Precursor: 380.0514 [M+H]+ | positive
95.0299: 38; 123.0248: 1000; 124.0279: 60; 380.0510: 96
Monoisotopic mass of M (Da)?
379.0438
Formula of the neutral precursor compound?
C16H11F2N3O4S
Elemental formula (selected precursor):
C16H12F2N3O4S+
Best-matching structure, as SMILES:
Nc1cc(OC(=O)c2ccc(F)cc2)nn1S(=O)(=O)c1cccc(F)c1
MS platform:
Bruker timsTOF Pro 2
Energy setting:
20 eV
Collision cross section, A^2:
180.9
